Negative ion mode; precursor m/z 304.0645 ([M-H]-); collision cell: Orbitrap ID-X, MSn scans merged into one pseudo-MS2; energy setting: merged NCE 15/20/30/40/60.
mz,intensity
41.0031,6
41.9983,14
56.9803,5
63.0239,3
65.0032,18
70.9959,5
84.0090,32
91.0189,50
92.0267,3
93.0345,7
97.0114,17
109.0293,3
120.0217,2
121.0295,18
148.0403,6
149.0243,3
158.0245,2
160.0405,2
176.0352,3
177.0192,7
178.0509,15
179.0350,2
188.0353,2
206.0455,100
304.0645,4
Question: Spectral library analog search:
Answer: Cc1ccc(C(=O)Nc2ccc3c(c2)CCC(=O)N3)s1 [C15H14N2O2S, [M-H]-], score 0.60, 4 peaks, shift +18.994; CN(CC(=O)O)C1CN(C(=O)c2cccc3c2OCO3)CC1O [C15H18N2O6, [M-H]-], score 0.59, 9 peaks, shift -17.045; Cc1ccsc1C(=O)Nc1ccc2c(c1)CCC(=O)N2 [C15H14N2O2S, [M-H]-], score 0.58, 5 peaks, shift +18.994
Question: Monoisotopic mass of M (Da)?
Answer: 305.0722
Question: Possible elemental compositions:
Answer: C10H13ClF5N3 (-0.1 ppm), C15H15NO4S (-1.3 ppm), C10H18F3NO2S2 (-4.4 ppm); 25 CHNOPSFCl formulas within 5 ppm
Question: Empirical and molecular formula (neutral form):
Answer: C15H15NO4S
Question: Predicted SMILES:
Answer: Cc1ccsc1C(O)CNC(=O)c1ccc2c(c1)OCO2
